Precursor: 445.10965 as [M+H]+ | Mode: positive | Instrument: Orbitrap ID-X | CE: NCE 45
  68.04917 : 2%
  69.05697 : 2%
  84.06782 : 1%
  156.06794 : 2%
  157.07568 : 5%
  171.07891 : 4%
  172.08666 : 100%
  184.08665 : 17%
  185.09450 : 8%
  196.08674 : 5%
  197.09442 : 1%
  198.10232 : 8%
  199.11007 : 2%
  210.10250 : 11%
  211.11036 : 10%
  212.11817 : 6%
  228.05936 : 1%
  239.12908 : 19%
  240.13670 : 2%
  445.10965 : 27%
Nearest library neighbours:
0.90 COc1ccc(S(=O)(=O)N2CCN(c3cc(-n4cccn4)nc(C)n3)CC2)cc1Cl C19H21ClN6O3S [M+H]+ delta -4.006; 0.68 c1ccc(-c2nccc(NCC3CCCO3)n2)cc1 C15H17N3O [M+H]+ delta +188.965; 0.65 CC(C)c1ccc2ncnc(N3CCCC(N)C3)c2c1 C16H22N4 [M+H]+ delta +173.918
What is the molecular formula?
C21H21ClN4O3S
For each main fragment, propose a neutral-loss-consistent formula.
239.12908 C14H15N4+, 210.10250 C13H12N3+, 198.10232 C12H12N3+, 184.08665 C11H10N3+, 172.08666 C10H10N3+
Notes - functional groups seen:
methoxy; sulfonamide; benzene ring; piperazine; aryl chloride
Inferred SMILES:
COc1ccc(Cl)cc1S(=O)(=O)N1CCN(c2ccc(-c3ccccc3)nn2)CC1
